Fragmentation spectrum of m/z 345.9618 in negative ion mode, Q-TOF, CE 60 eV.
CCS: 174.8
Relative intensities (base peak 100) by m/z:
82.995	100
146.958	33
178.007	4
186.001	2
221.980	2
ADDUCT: [M-H]-
FORMULA: C12H10ClNO5S2
SMILES: COc1ccc(Cl)c(C(=O)O)c1NS(=O)(=O)c1ccsc1
NAME: 6-chloro-3-methoxy-2-(thiophene-3-sulfonamido)benzoic acid
